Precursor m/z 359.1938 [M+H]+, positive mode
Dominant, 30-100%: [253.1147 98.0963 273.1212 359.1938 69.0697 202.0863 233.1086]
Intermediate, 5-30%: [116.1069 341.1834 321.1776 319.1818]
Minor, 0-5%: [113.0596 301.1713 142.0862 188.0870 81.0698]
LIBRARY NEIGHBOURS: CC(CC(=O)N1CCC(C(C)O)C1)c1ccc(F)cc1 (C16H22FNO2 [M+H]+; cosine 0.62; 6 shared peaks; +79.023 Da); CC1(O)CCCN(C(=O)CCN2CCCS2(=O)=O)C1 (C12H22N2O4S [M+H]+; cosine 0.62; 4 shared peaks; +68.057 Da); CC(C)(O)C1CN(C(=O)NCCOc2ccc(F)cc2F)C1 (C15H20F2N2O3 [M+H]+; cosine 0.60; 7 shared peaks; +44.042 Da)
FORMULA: C18H25F3N2O2
GROUPS: alcohol, urea, benzene ring, trifluoromethyl
SMILES: CC(CCNC(=O)N1CC(C(C)(C)O)C1)c1cccc(C(F)(F)F)c1
INSTRUMENT: Orbitrap ID-X
COLLISION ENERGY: NCE 20
